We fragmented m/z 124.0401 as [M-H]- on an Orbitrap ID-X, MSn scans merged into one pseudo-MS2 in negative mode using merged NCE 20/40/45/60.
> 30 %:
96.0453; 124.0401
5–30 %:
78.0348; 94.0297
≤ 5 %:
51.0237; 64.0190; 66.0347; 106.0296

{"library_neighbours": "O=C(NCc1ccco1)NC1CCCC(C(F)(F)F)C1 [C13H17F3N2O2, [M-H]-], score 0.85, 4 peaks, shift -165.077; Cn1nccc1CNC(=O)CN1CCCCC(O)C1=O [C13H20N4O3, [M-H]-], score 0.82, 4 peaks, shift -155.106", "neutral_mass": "125.0477", "candidate_formulas": "C6H7NO2 (-2.4 ppm)", "formula": "C6H7NO2", "class": "Organoheterocyclic compounds > Pyridines and derivatives > Hydroxypyridines", "np_class": "Alkaloids / Nicotinic acid alkaloids", "smiles": "OCc1ccc(O)cn1", "name": "6-(hydroxymethyl)pyridin-3-ol"}
